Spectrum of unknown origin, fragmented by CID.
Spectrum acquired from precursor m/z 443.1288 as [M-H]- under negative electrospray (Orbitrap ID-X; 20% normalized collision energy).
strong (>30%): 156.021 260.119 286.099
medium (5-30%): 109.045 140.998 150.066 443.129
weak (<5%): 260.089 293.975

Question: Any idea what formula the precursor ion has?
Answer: C22H21ClFN4O3-
Question: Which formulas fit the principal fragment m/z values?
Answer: 109.045 C7H6F-
Question: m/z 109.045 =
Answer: C7H6F-
Question: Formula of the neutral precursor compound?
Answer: C22H22ClFN4O3
Question: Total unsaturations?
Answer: 13
Question: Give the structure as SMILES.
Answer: COc1ccc(Cl)cc1NC(=O)N1CCCC(c2nnc(Cc3ccc(F)cc3)o2)C1
